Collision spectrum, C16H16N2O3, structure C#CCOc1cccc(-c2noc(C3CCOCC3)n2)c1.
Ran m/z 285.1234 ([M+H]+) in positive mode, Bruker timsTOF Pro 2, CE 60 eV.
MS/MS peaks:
- 64.0309/4
- 65.0396/20
- 67.0551/100
- 77.0392/84
- 79.0395/5
- 79.0534/4
- 85.0653/27
- 92.0261/67
- 101.0388/12
- 102.0339/4
- 102.0463/12
- 103.0553/5
- 115.0530/6
- 116.0369/6
- 117.0469/4
- 117.0573/9
- 131.0476/5
- 132.0687/5
- 134.0476/9
